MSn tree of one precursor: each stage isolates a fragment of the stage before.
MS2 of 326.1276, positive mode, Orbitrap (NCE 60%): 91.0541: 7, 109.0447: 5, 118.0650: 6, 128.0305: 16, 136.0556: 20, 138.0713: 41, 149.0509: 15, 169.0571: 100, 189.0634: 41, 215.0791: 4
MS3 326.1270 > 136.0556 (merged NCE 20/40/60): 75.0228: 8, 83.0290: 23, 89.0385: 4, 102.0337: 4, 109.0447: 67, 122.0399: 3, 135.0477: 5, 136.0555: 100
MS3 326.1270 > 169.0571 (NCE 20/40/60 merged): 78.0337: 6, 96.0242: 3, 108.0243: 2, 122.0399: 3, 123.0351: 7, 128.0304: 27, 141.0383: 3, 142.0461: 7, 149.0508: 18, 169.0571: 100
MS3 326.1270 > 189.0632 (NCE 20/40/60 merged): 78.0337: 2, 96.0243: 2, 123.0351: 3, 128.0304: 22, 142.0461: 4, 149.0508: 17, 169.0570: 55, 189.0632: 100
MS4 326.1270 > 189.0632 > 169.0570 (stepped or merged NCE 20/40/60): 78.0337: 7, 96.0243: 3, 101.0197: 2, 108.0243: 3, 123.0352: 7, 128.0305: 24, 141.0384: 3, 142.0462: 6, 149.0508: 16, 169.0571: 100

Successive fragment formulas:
C16H16F4N3+ -(C8H9F3N2)-> C8H7FN+
C16H16F4N3+ -(C8H9F2N)-> C8H7F2N2+
C16H16F4N3+ -(C8H8FN)-> C8H8F3N2+ -(FH)-> C8H7F2N2+
Fragmented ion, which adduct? [M+H]+
What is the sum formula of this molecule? C16H15F4N3
Inferred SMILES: Fc1ccc(N2CCN(c3ncccc3C(F)(F)F)CC2)cc1
